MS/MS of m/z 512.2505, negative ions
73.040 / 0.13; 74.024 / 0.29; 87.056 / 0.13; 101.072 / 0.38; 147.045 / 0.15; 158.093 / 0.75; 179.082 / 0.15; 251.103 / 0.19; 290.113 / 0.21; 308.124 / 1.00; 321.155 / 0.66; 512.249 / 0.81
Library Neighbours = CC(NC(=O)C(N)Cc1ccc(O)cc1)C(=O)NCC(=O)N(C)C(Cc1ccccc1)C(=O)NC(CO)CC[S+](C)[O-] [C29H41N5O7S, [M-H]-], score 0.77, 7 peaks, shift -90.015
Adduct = [M-H]-
Neutral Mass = 513.2587
Formula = C26H35N5O6
Fragments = 321.155 C15H21N4O4-; 158.093 C6H12N3O2-; 101.072 C4H9N2O-
Class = Amino acids, peptides, and analogues
Smiles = CC(NC(=O)C(N)Cc1ccc(O)cc1)C(=O)NCC(=O)N(C)C(Cc1ccccc1)C(=O)NCCO
Name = DAMGO
Instrument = Orbitrap ID-X, MSn scans merged into one pseudo-MS2
Collision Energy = stepped or merged NCE 20/30/40/60
